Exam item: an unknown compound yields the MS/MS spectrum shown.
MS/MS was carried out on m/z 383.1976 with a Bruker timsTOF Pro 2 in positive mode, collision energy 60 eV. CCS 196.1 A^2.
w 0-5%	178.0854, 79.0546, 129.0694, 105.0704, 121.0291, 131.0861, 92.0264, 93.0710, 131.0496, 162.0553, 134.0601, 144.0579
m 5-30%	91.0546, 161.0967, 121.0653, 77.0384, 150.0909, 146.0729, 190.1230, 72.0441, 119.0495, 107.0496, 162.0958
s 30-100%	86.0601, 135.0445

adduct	[M+H]+
neutral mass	382.1893
precursor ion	C22H27N2O4+
fragments	161.0967 C11H13O+; 135.0445 C8H7O2+; 121.0653 C8H9O+; 91.0546 C7H7+; 86.0601 C4H8NO+
diagnostic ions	91.0546 = benzyl/tropylium; 77.0384 = phenyl
formula	C22H26N2O4
rdbe	11
groups	amide, methoxy, benzene ring, pyrrolidine
name	2-{2-[3-(2-methoxyphenyl)pyrrolidine-1-carbonyl]phenoxy}-N,N-dimethylacetamide
smiles	CN(C)C(=O)COc1ccccc1C(=O)N1CCC(c2ccccc2OC)C1
